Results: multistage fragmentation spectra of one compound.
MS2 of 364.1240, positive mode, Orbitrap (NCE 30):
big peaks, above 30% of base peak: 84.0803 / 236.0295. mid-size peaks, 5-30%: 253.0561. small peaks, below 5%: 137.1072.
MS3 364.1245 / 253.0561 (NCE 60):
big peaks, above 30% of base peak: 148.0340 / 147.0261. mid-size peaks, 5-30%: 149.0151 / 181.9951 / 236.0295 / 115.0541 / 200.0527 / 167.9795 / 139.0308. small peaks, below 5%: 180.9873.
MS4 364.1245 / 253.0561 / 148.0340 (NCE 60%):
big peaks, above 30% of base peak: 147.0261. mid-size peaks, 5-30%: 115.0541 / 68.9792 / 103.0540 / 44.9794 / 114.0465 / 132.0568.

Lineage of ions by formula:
C18H23ClN3OS+, minus C6H9NO gives C12H14ClN2S+
ADDUCT	[M+H]+
FORMULA	C18H22ClN3OS
SMILES	Cc1sc(C(C)NC(=O)C2CCCCN2)nc1-c1ccc(Cl)cc1
